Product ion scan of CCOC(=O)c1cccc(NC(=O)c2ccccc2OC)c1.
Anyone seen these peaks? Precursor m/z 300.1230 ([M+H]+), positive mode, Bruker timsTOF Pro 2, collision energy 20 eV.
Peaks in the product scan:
5-30%: 300.1232	272.0919 | 30-100%: 135.0450	254.0815
